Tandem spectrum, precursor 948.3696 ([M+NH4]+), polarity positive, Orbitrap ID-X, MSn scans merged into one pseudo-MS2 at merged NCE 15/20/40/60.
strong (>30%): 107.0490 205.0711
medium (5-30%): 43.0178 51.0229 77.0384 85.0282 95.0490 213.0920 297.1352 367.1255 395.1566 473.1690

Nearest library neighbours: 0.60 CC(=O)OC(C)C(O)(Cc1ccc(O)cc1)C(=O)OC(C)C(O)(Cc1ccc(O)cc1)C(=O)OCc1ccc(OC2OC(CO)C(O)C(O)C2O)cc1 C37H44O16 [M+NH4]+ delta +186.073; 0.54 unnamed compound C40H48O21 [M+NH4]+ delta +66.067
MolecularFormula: C42H58O23
Compound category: Organic oxygen compounds / Organooxygen compounds
Molecule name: Gymnoside III
What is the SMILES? CC(=O)OCC1OC(OC(CC(=O)OCc2ccc(OC3OC(CO)C(O)C(O)C3O)cc2)(CC(C)C)C(=O)OCc2ccc(OC3OC(CO)C(O)C(O)C3O)cc2)C(O)C(O)C1O
Has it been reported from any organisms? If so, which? Gymnadenia conopsea
